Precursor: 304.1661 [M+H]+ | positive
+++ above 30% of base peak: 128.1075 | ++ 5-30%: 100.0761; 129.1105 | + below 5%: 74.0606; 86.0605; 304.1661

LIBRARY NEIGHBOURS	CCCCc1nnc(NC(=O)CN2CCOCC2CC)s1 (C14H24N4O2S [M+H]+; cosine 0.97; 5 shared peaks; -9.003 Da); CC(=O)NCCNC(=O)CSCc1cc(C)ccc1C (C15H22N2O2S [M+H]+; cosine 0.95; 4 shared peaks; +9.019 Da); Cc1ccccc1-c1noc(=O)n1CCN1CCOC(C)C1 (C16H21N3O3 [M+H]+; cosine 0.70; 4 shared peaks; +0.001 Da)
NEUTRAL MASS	303.1583
FORMULA	C16H21N3O3
FRAGMENTS	128.1075 C7H14NO+; 100.0761 C5H10NO+
DIAGNOSTIC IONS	100.0761 = methylene-morpholinium
SMILES	n1nc(CN2CCOCC2CC)oc1-c1ccccc1OC
INSTRUMENT	Bruker timsTOF Pro 2
COLLISION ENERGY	stepped 20/40/60 eV
CCS	177.0
